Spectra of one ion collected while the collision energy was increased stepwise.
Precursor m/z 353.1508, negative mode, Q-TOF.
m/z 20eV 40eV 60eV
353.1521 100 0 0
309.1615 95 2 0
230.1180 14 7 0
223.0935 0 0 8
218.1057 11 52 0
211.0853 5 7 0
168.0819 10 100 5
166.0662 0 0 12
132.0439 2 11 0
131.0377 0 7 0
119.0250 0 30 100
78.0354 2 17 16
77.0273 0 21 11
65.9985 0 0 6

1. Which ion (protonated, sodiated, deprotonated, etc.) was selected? [M-H]-
2. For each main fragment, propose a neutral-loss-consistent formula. 309.1615 C19H21N2O2-, 230.1180 C14H16NO2-, 218.1057 C12H14N2O2-, 168.0819 C12H10N-, 132.0439 C8H6NO-, 78.0354 C5H4N-, 77.0273 C5H3N-
3. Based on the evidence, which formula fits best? C20H22N2O4
4. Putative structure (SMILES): O1CCC(CN(Cc2ccccc2)C(=O)c2ccnc(C(=O)O)c2)CC1
5. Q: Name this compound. 4-{benzyl[(oxan-4-yl)methyl]carbamoyl}pyridine-2-carboxylic acid
